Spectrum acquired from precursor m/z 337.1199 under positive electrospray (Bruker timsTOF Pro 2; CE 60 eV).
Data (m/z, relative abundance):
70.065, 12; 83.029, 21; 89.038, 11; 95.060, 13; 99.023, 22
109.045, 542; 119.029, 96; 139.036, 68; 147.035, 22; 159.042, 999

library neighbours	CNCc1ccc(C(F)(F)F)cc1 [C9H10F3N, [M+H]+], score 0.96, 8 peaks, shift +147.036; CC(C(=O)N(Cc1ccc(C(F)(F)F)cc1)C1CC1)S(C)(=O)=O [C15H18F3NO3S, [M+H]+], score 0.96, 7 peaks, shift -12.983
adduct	[M+H]+
candidate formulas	C7H19F3N8S2 (0.0 ppm), C14H19F3N2O2S (+2.1 ppm), C10H19F3N2O7 (-5.4 ppm), C16H17F5O2 (-6.7 ppm); 79 CHNOPSFCl formulas within 10 ppm
formula	C14H19F3N2O2S
groups	primary amine, sulfonamide, benzene ring, piperidine, trifluoromethyl
name	2-methyl-1-{[3-(trifluoromethyl)phenyl]methanesulfonyl}piperidin-4-amine
smiles	CC1CC(N)CCN1S(=O)(=O)Cc1cccc(C(F)(F)F)c1
